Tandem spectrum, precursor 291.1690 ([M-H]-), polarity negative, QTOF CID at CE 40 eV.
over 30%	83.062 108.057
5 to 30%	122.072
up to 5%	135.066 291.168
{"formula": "C12H20N8O", "smiles": "CCCn1nnnc1CN1CCOC(c2nc(C)n[nH]2)C1"}
